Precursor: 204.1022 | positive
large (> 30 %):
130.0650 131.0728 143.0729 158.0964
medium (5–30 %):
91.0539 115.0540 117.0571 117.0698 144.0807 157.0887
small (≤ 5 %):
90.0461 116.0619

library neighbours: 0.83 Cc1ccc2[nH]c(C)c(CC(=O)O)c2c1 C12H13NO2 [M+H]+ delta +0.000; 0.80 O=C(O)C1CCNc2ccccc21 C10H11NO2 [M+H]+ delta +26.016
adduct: [M+H]+
candidate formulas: C12H13NO2 (+1.5 ppm), C5H13N7S (-1.9 ppm), C9H14FNO3 (-4.2 ppm)
formula: C12H13NO2
precursor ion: C12H14NO2+
rdbe: 7
name: 2-(1-methyl-1H-indol-3-yl)propanoic acid
smiles: C(C)(C(=O)O)c1cn(C)c2ccccc12
instrument: Orbitrap ID-X
collision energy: NCE 60%
